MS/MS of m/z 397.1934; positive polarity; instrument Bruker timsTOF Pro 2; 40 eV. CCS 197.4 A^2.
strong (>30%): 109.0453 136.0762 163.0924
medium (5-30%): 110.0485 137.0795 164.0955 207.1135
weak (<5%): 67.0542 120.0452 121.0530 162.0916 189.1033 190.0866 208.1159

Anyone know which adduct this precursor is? [M+H]+. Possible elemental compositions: C23H25FN2O3 (+3.0 ppm), C20H29FN2O3S (-5.5 ppm), C14H28F4N2O6 (-5.6 ppm); 88 CHNOPSFCl formulas within 10 ppm. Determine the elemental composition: C23H25FN2O3. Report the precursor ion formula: C23H26FN2O3+. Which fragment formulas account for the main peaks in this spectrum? 163.0924 C11H12F+, 136.0762 C8H10NO+, 109.0453 C7H6F+. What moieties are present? amide; lactam; methoxy; benzene ring; aryl fluoride. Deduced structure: COc1ccccc1N1CCC(NC(=O)C2(c3ccc(F)cc3)CCCC2)C1=O.
